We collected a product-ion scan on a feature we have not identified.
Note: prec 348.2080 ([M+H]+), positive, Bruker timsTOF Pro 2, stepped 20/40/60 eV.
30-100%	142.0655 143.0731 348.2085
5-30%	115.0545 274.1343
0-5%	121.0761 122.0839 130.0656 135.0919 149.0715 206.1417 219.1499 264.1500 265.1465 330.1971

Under [M+H]+, neutral M equals 348.2080 - 1.0073 = 347.2007 Da.
My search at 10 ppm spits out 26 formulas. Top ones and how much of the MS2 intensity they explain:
C19H26FN3O2 -0.5 ppm, 90%
C22H25N3O +2.8 ppm, 100%
C15H22FN9 +7.2 ppm, 93%
Alternative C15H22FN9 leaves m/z 330.1971 unexplained; C22H25N3O annotates it as C22H24N3+.
The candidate C22H25N3O wins on explained fragment intensity; error +2.8 ppm, RDBE 12.
Fragments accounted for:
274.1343 C18H16N3+, loss of C4H10O
264.1500 C17H18N3+, loss of C5H8O
143.0731 C10H9N+, loss of C12H17N2O
142.0655 C10H8N+, loss of C12H18N2O
130.0656 C9H8N+, loss of C13H18N2O
Output: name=2,2-dimethyl-N-(2-methyl-5-{[(quinolin-3-yl)methyl]amino}phenyl)propanamide; formula=C22H25N3O; smiles=c12ccccc1cc(CNc1ccc(C)c(NC(=O)C(C)(C)C)c1)cn2
